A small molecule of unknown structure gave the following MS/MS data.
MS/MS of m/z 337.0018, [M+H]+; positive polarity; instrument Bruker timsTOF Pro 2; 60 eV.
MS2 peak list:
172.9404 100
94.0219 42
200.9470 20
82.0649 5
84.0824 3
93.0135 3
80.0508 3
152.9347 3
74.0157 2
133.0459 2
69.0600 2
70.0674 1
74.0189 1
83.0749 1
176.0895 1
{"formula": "C11H14BrFN2O2S", "smiles": "NCC1CCCN1S(=O)(=O)c1cc(F)ccc1Br", "name": "1-[1-(2-bromo-5-fluorobenzenesulfonyl)pyrrolidin-2-yl]methanamine"}
